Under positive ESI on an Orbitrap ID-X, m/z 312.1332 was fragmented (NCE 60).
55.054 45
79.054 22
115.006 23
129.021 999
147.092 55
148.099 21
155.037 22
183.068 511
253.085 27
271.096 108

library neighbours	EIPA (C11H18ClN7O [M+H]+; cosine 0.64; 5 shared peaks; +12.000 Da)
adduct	[M+H]+
candidate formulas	C12H18ClN7O (-0.7 ppm), C15H19F2N3S (-2.7 ppm), C10H22FN5OS2 (+3.0 ppm); 19 CHNOPSFCl formulas within 5 ppm
formula	C12H18ClN7O
groups	guanidine; aryl chloride
name	n,n-hexamethyleneamiloride
smiles	NC(N)=NC(=O)c1nc(Cl)c(N2CCCCCC2)nc1N
